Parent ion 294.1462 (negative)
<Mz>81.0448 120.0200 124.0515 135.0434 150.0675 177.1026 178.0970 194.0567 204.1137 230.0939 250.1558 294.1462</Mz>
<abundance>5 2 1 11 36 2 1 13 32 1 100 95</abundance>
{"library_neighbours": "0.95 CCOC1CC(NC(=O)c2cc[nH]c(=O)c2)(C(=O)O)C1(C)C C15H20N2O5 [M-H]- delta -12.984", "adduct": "[M-H]-", "formula": "C14H21N3O4", "smiles": "CCOC1CC(NC(=O)c2cc(C)[nH]n2)(C(=O)O)C1(C)C", "instrument": "Bruker timsTOF Pro 2", "collision_energy": "20 eV", "ccs": "186.1"}
